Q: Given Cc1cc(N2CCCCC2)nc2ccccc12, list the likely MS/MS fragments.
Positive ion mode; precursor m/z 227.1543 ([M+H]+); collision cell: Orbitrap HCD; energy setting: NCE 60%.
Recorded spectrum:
41.0388, int 7 = C3H5+
69.0700, int 7 = C5H9+
115.0545, int 25
140.0499, int 6 = C10H6N+
142.0655, int 40 = C10H8N+
143.0734, int 4 = C10H9N+
144.0812, int 9 = C10H10N+
158.0843, int 16 = C10H10N2+
159.0921, int 38 = C10H11N2+
171.0922, int 77 = C11H11N2+
183.0923, int 17 = C12H11N2+
185.1079, int 6 = C12H13N2+
197.1079, int 100 = C13H13N2+
225.1395, int 74
227.1551, int 81 = C15H19N2+
